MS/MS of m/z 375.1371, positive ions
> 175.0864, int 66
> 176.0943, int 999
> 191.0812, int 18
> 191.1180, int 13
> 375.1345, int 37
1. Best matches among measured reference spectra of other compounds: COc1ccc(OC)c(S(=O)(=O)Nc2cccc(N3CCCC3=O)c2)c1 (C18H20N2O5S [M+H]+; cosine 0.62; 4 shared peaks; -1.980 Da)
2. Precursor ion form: [M+H]+
3. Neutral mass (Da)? 374.1300
4. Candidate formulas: C19H22N2O4S (-0.5 ppm), C17H16F2N6O2 (-1.2 ppm), C14H23ClN6O2S (+1.7 ppm), C9H18ClF3N10O (-2.0 ppm); 62 CHNOPSFCl formulas within 5 ppm
5. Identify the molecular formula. C19H22N2O4S
6. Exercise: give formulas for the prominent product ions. 176.0943 C10H12N2O+, 175.0864 C10H11N2O+
7. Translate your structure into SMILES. COc1cc(C)c(C)cc1S(=O)(=O)Nc1ccc(N2CCCC2=O)cc1
8. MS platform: Orbitrap ID-X
9. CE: NCE 20%
